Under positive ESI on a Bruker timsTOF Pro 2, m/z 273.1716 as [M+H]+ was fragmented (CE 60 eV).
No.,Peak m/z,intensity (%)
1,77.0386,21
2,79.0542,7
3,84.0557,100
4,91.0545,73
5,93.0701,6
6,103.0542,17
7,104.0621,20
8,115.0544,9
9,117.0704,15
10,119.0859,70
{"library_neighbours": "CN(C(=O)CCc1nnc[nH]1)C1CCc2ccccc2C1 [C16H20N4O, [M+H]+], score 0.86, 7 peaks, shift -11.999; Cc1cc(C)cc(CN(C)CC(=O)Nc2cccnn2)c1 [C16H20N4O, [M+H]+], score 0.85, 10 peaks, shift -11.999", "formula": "C15H20N4O", "fragments": "119.0859 C9H11+; 117.0704 C9H9+; 115.0544 C9H7+; 104.0621 C8H8+; 103.0542 C8H7+; 91.0545 C7H7+; 84.0557 C3H6N3+; 77.0386 C6H5+", "diagnostic_ions": "91.0545 = benzyl/tropylium, 77.0386 = phenyl", "smiles": "Cc1ccc(C)c(CC(=O)N(C)Cc2ncnn2C)c1"}
